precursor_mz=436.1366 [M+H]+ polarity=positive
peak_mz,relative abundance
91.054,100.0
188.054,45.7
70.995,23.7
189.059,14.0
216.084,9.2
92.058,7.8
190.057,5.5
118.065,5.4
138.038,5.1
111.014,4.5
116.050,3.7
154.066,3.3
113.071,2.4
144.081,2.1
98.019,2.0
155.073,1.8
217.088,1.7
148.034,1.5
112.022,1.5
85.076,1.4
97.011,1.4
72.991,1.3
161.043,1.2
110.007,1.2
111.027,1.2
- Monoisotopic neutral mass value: 435.1286
- Deduce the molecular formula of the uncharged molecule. C20H25N3O4S2
- Top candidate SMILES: C(C)(C(=O)N1CCN(C(C)=O)CC1)S(=O)(=O)Cc1csc(Cc2ccccc2)n1
- MS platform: Bruker timsTOF Pro 2
- Energy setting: 60 eV
- CCS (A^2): 193.9
